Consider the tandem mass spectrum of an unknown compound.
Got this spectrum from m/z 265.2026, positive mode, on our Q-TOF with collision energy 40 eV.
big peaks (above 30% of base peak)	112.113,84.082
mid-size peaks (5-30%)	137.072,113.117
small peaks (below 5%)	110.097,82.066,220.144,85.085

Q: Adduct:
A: [M+H]+
Q: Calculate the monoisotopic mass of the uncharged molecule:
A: 264.1950
Q: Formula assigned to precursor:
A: C14H25N4O+
Q: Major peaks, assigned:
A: 137.072 C7H9N2O+, 112.113 C7H14N+, 110.097 C7H12N+, 84.082 C5H10N+
Q: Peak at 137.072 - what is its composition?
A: C7H9N2O+
Q: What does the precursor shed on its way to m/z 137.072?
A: C7H16N2
Q: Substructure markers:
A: 84.082 = tetrahydropyridinium (piperidine type)
Q: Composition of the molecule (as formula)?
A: C14H24N4O
Q: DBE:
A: 5
Q: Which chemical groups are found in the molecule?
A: amide, tertiary amine, piperidine, pyrazole
Q: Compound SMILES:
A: CCN1CCCC(NC(=O)c2cc(C(C)C)[nH]n2)C1
